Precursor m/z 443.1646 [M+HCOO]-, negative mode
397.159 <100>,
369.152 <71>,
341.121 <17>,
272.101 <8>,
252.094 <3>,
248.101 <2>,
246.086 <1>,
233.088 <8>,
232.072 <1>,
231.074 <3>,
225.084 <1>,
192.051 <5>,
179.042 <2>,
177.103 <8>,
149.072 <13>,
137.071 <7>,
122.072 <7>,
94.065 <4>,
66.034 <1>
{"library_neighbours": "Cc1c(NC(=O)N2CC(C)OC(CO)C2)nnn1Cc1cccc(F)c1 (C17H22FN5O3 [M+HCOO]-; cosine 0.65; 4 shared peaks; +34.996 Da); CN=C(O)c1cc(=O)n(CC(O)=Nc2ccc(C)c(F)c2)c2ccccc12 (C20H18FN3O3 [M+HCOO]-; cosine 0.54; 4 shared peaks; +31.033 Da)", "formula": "C20H20F2N6O", "fragments": "397.159 C20H19F2N6O-, 233.088 C13H11F2N2-, 149.072 C8H9N2O-", "groups": "amide, benzene ring, imidazole, aryl fluoride", "smiles": "O=C(NC1CCc2nc(-c3ccc(F)cc3F)cn2C1)c1cn(C2CCC2)nn1", "name": "1-cyclobutyl-N-[2-(2,4-difluorophenyl)-5H,6H,7H,8H-imidazo[1,2-a]pyridin-6-yl]-1H-1,2,3-triazole-4-carboxamide", "instrument": "Bruker timsTOF Pro 2", "collision_energy": "20/40/60 eV combined", "ccs": "213.4"}
